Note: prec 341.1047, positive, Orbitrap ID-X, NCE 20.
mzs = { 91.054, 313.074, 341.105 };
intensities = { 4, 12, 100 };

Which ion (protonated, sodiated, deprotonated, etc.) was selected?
[M+H]+
Which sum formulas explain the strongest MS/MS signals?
313.074 C17H14ClN2O2+; 91.054 C7H7+
Identify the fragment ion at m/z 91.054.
C7H7+
What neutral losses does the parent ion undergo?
C2H4 (ethylene) to 313.074
From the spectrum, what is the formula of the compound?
C19H17ClN2O2
Functional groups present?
ester; aniline nitrogen; benzene ring; pyridine; aryl chloride
What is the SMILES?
CCOC(=O)c1cnc2c(Cl)cccc2c1NCc1ccccc1
What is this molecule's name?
ethyl 4-(benzylamino)-8-chloro-3-quinolinecarboxylate
